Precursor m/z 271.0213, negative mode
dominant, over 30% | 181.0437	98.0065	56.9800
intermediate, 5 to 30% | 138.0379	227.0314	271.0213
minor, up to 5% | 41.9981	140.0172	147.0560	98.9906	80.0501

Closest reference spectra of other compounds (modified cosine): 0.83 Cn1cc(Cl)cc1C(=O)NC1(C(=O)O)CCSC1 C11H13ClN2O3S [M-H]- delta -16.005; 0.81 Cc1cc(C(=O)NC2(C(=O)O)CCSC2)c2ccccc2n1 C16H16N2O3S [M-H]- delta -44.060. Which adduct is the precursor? [M-H]-. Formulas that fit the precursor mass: C7H8ClF3N4O2 (-0.8 ppm), C8H14FO5PS (+0.8 ppm), C10H12N2O3S2 (-1.3 ppm), C18H8OS (-3.7 ppm); 26 CHNOPSFCl formulas within 5 ppm. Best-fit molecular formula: C10H12N2O3S2. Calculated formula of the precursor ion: C10H11N2O3S2-. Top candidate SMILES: Cc1nc(C(=O)NC2(C(=O)O)CCSC2)cs1. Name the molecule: 3-(2-Methylthiazole-4-carboxamido)tetrahydrothiophene-3-carboxylic acid. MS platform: Orbitrap ID-X. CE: stepped or merged NCE 20/30/60.
